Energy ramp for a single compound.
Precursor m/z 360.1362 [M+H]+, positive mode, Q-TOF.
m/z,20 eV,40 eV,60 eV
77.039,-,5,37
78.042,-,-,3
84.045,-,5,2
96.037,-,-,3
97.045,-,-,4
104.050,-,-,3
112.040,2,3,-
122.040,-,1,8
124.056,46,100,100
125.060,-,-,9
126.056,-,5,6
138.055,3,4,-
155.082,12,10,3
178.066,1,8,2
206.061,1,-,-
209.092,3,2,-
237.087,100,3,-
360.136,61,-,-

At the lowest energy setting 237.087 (C11H13N2O4+) is the base peak; at the highest, 124.056 (C7H7FN+) is.
Determine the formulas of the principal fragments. 237.087 C11H13N2O4+, 124.056 C7H7FN+, 77.039 C6H5+. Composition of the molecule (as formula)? C18H18FN3O4. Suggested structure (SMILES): O=C(C1CC(=O)N(c2ccccc2F)C1)N1CC(c2cc(CO)on2)C1. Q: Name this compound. 1-(2-fluorophenyl)-4-{3-[5-(hydroxymethyl)-1,2-oxazol-3-yl]azetidine-1-carbonyl}pyrrolidin-2-one.
